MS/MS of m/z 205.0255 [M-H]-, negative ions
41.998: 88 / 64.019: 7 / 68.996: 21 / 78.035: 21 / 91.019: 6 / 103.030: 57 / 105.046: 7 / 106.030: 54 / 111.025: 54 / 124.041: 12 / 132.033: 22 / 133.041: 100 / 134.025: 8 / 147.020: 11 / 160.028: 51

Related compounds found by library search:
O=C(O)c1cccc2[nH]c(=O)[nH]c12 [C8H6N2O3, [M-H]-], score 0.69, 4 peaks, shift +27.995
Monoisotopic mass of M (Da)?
206.0328
Which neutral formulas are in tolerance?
C9H6N2O4 (+0.1 ppm), C7H8F2N2OS (+1.1 ppm), C9H12ClFS (-2.2 ppm), C5H10F3O3P (+3.9 ppm), C4H9F3N2O2S (-4.4 ppm); 6 CHNOPSFCl formulas within 5 ppm
MolecularFormula:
C9H6N2O4
Key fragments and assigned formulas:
160.028 C8H4N2O2-, 133.041 C7H5N2O-, 106.030 C6H4NO-, 103.030 C6H3N2-, 41.998 CNO-
Any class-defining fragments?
41.998 = cyanate
Rings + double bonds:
8
SMILES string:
O=C(O)CN1C(=O)c2ccncc2C1=O
Instrument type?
Orbitrap ID-X
Which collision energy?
NCE 60%
